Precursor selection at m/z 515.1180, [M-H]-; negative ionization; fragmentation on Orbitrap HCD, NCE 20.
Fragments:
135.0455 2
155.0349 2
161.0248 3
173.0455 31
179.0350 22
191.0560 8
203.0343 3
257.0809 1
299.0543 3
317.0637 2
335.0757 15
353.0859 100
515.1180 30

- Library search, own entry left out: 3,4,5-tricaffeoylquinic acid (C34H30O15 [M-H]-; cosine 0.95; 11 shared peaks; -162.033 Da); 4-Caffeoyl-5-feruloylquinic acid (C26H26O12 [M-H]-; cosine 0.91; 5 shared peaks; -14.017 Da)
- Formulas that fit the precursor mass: C22H19ClF6N6 (-2.2 ppm), C25H24O12 (-2.9 ppm), C20H28Cl2F6O4 (-3.1 ppm), C21H26ClF5N2O3S (-3.9 ppm); 284 CHNOPSFCl formulas within 5 ppm
- What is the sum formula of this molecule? C25H24O12
- State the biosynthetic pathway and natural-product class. Shikimates and Phenylpropanoids; Phenylpropanoids (C6-C3)
- Structure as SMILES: O=C(C=Cc1ccc(O)c(O)c1)OC1CC(O)(C(=O)O)CC(O)C1OC(=O)C=Cc1ccc(O)c(O)c1
- Natural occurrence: Ipomoea batatas, Cynara cardunculus and 37 more
